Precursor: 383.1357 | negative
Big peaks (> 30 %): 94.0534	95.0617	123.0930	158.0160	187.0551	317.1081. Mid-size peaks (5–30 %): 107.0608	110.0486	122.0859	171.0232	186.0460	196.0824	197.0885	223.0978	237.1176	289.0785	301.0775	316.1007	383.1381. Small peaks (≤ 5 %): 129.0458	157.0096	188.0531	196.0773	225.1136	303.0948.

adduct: [M-H]-
formula: C17H22F2N4O2S
fragments: 317.1081 C15H17N4O2S-, 123.0930 C7H11N2-, 107.0608 C6H7N2-, 95.0617 C5H7N2-, 94.0534 C5H6N2-
smiles: n1(CC)nc(C)c(S(=O)(=O)Nc2ccc3c(c2)CN(CC(F)F)C3)c1C
name: N-[2-(2,2-difluoroethyl)-2,3-dihydro-1H-isoindol-5-yl]-1-ethyl-3,5-dimethyl-1H-pyrazole-4-sulfonamide
instrument: Bruker timsTOF Pro 2
collision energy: 60 eV
ccs: 191.8
